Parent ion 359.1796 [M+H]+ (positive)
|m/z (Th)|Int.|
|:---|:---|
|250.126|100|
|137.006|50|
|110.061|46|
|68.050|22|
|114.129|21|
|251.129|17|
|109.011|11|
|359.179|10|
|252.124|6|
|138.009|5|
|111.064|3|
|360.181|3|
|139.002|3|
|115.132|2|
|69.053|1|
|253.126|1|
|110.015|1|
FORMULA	C20H26N2O2S
FRAGMENTS	250.126 C14H20NOS+; 137.006 C7H5OS+; 110.061 C6H8NO+
NAME	1-(2-{[(3,5-dimethyl-1,2-oxazol-4-yl)methyl]sulfanyl}benzoyl)azocane
SMILES	Cc1noc(C)c1CSc1ccccc1C(=O)N1CCCCCCC1
INSTRUMENT	Bruker timsTOF Pro 2
COLLISION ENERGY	20/40/60 eV combined
CCS	178.1
